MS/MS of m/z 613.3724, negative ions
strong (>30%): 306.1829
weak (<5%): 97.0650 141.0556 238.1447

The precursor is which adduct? [2M-H]-. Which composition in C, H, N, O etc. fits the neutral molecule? C16H25N3O3. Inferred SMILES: CC1CCN(C(=O)CC(C)(C)CC(=O)O)CC1n1ccnc1. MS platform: Bruker timsTOF Pro 2. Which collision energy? 20/40/60 eV combined. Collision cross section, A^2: 253.4.
